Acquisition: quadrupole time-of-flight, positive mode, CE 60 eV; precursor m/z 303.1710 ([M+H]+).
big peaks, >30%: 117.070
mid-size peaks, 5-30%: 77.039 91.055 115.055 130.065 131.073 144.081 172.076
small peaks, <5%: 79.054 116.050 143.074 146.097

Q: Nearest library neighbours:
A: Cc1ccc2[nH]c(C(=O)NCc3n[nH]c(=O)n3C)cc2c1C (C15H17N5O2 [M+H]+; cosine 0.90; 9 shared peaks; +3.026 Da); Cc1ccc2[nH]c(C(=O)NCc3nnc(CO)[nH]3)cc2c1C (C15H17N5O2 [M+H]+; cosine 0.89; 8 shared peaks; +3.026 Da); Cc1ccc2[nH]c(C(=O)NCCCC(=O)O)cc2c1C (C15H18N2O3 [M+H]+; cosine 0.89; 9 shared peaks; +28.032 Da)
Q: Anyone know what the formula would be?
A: C17H22N2O3
Q: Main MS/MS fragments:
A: 172.076 C11H10NO+, 144.081 C10H10N+, 131.073 C9H9N+, 115.055 C9H7+, 77.039 C6H5+
Q: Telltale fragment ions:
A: 77.039 = phenyl
Q: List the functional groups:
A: amide, alcohol, benzene ring, indole
Q: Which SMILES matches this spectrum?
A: Cc1ccc2[nH]c(C(=O)NC3CC(CO)(CO)C3)cc2c1C
